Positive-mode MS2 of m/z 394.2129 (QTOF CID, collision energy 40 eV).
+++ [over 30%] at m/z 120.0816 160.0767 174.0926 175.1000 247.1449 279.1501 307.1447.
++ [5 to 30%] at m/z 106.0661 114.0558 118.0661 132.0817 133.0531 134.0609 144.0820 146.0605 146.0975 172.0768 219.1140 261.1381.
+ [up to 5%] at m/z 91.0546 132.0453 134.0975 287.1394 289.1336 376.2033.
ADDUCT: [M+H]+
NEUTRAL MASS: 393.2052
PRECURSOR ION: C23H28N3O3+
FORMULA: C23H27N3O3
RDBE: 12
SMILES: Cc1ccc(N2CCC(Nc3cccc(C(=O)N4CCOCC4)c3C)C2=O)cc1
